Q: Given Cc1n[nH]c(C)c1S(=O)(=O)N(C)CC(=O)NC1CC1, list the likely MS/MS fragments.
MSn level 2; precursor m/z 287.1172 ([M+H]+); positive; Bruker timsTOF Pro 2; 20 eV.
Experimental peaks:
159.0229 | 1.000 [C5H7N2O2S+]; 202.0651 | 0.612 [C7H12N3O2S+]; 129.1024 | 0.166 [C6H13N2O+]; 161.0196 | 0.065; 191.0492 | 0.065 [C6H11N2O3S+]; 97.0762 | 0.044 [C5H9N2+]; 204.0617 | 0.035; 84.0809 | 0.029; 177.0340 | 0.021 [C5H9N2O3S+]
Ion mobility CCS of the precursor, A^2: 163.3
